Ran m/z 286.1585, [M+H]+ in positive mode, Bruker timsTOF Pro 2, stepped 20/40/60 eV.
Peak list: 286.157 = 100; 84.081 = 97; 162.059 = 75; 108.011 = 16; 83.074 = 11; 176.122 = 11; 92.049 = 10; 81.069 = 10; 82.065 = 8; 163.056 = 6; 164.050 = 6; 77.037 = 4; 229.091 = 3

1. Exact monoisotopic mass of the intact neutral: 285.1511
2. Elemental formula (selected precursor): C13H24N3O2S+
3. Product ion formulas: 162.059 C6H12NO2S+; 108.011 C2H6NO2S+; 92.049 C6H6N+; 84.081 C5H10N+; 83.074 C5H9N+; 82.065 C5H8N+; 81.069 C6H9+; 77.037 C6H5+
4. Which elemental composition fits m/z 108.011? C2H6NO2S+
5. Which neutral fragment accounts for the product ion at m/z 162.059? C7H12N2
6. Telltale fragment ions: 84.081 = tetrahydropyridinium (piperidine type)
7. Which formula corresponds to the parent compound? C13H23N3O2S
8. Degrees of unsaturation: 4
9. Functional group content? secondary amine, nitrile, sulfonamide, piperidine
10. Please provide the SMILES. CS(=O)(=O)N1CCC(NC2CCCC(C#N)C2)CC1
11. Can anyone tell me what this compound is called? 3-[(1-methanesulfonylpiperidin-4-yl)amino]cyclohexane-1-carbonitrile
